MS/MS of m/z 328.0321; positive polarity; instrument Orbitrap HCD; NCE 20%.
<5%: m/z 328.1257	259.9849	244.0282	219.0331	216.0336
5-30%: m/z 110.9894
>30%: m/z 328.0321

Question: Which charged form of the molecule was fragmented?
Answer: [M+H]+
Question: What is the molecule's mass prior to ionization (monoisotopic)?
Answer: 327.0249
Question: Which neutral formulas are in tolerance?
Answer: C14H9N5OS2 (-0.1 ppm), C8H14ClF4N3S2 (-1.7 ppm), C11H13ClF2NO4P (+2.9 ppm); 44 CHNOPSFCl formulas within 5 ppm
Question: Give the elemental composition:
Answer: C14H9N5OS2
Question: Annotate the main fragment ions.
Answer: 216.0336 C9H6N5S+, 110.9894 C5H3OS+
Question: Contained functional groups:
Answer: amide, benzene ring, thiophene
Question: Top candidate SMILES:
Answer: O=C(Nc1ccc(-c2nn3cnnc3s2)cc1)c1cccs1
Question: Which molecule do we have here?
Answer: N-[4-([1,2,4]triazolo[3,4-b][1,3,4]thiadiazol-6-yl)phenyl]thiophene-2-carboxamide
